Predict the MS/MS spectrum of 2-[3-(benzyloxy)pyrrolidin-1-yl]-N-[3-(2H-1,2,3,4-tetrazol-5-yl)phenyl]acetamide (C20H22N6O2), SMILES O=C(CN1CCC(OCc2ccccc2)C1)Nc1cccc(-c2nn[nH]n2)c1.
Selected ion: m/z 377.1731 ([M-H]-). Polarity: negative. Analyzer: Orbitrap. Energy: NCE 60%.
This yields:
{mz[102.0344]=67 mz[103.0422]=1000 mz[104.0501]=759 mz[107.0498]=87 mz[131.0371]=131 mz[144.0448]=94 mz[145.0528]=118}
